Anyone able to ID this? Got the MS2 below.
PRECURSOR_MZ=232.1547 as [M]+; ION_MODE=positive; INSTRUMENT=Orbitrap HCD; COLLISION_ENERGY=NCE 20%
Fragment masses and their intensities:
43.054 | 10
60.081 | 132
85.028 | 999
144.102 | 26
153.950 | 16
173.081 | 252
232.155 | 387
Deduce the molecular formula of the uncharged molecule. C11H22NO4+
Give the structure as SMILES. CC(C)C(=O)OC(CC(=O)O)C[N+](C)(C)C
Molecule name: Isobutyryl-L-carnitine
